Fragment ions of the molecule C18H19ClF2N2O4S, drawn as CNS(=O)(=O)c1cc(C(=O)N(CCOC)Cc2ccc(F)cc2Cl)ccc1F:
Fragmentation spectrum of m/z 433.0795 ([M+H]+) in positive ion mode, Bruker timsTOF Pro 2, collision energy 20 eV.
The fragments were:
* 143.0065 -> 999
* 216.0135 -> 20
* 259.0552 -> 99
* 289.0654 -> 33
* 401.0534 -> 72
* 433.0798 -> 75
CCS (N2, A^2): 193.6
